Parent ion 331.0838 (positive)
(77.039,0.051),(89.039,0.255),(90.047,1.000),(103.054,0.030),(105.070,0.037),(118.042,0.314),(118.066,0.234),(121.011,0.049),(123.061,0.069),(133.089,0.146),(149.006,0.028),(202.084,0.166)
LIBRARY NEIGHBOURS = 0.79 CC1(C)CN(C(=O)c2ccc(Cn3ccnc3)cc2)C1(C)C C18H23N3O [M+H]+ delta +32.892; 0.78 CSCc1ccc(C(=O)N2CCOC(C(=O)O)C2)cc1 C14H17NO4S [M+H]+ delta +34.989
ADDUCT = [M+H]+
FORMULA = C13H13F3N4OS
FRAGMENTS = 202.084 C10H11F3N+; 121.011 C7H5S+; 118.066 C8H8N+; 89.039 C7H5+; 77.039 C6H5+
SMILES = CN(CC(F)(F)F)C(=O)c1ccc(CSc2nnc[nH]2)cc1
INSTRUMENT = Bruker timsTOF Pro 2
COLLISION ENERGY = 60 eV
CCS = 169.1
